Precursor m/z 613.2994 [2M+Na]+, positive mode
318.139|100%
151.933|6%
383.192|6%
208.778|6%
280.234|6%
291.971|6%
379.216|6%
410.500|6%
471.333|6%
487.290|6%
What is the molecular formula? C15H17N7. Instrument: Bruker timsTOF Pro 2. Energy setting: 20 eV. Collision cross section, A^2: 285.2.
